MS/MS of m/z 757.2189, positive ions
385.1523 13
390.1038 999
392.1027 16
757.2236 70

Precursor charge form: [2M+Na]+
What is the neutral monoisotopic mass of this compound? 367.1144
Candidate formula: C17H16F3N3O3
Identify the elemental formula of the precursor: C34H32F6N6NaO6+
MS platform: Bruker timsTOF Pro 2
Energy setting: 20 eV
Collision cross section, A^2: 247.6
